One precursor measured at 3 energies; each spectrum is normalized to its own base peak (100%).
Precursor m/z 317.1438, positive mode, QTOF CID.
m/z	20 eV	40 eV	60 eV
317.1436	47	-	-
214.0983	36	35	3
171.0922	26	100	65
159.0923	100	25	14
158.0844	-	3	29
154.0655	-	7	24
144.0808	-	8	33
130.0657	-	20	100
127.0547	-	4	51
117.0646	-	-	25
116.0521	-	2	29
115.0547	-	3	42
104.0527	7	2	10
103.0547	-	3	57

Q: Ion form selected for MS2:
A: [M+H]+
Q: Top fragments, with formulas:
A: 214.0983 C12H12N3O+, 171.0922 C11H11N2+, 159.0923 C10H11N2+, 158.0844 C10H10N2+, 154.0655 C11H8N+
Q: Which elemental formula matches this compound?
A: C16H20N4OS
Q: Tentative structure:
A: Cn1cc(CNC(=O)N2CCSCC2)c(-c2ccccc2)n1
